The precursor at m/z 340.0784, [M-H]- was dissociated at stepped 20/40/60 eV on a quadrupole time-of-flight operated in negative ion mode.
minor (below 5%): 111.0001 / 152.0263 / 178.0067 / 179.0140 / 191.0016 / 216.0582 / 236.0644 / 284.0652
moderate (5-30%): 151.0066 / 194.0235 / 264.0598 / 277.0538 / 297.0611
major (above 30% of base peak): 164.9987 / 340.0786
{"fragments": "194.0235 C7H5ClN5-", "formula": "C14H14ClF2N5O", "smiles": "O=C(CC1CCC(F)(F)C1)Nc1ccc(Cl)cc1-c1nnn[nH]1", "name": "N-[4-chloro-2-(1H-1,2,3,4-tetrazol-5-yl)phenyl]-2-(3,3-difluorocyclopentyl)acetamide"}
